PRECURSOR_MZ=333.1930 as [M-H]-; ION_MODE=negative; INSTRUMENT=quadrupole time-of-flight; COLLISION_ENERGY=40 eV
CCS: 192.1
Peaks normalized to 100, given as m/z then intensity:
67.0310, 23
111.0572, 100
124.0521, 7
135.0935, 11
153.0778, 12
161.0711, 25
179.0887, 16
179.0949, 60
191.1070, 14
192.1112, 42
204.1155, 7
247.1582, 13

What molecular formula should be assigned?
C17H26N4O3
Best-matching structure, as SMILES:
CC(CC(=O)O)N1CCN(C(=O)c2ccnn2C2CCCC2)CC1
